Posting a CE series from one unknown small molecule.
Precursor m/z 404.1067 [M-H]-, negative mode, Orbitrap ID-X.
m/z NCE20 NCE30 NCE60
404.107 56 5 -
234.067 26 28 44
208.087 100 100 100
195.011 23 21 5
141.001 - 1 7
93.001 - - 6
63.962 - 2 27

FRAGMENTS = 234.067 C14H8N3O-, 208.087 C13H10N3-, 195.011 C9H7O3S-, 63.962 O2S-
FORMULA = C22H19N3O3S
SMILES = CCS(=O)(=O)c1ccccc1C(=O)Nc1ccccc1-c1nc2ccccc2[nH]1
